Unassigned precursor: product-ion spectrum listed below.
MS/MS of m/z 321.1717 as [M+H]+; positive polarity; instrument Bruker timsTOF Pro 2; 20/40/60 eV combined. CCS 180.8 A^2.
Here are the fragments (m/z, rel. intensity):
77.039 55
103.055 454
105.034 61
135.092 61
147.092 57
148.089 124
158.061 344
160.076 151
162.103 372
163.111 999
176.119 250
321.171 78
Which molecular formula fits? C19H20N4O. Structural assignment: c1ccccc1-c1cnc(CN2CCc3cnc(CC)nc3C2)o1.
